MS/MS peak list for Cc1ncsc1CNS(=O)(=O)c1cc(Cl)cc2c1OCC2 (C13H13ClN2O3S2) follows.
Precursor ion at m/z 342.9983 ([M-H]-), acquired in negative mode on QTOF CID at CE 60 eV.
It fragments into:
m/z, I(rel)
70.997, 100
77.965, 17
98.007, 17
153.011, 14
231.985, 6
